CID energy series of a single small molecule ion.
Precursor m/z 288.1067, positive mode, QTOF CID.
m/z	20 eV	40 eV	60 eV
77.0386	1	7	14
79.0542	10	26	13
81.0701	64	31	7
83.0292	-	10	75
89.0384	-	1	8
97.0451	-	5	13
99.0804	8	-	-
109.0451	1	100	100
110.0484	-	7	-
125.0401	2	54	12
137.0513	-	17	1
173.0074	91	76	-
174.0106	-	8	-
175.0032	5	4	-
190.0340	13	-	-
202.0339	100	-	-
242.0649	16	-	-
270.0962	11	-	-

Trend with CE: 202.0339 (C8H9FNO2S+) dominant early, 109.0451 (C7H6F+) dominant late.
{"adduct": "[M+H]+", "formula": "C13H18FNO3S", "smiles": "Cc1ccc(S(=O)(=O)NCCC2CCCO2)c(F)c1", "name": "2-fluoro-4-methyl-N-[2-(oxolan-2-yl)ethyl]benzene-1-sulfonamide"}
